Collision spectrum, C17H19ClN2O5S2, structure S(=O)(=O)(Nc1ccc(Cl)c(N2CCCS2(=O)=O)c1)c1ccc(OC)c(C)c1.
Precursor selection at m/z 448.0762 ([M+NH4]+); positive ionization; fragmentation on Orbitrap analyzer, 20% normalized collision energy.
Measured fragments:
431.051/19[C17H20ClN2O5S2+] 367.088/8[C17H20ClN2O3S+] 339.100/3 339.057/37[C15H16ClN2O3S+]
246.023/12 185.027/100[C8H9O3S+] 149.071/3
